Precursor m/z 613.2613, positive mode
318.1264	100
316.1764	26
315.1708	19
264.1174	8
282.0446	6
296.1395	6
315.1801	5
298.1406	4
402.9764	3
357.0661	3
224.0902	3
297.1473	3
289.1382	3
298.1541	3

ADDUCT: [2M+Na]+
FORMULA: C14H21N3O2S
INSTRUMENT: Bruker timsTOF Pro 2
COLLISION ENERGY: 40 eV
CCS: 229.7
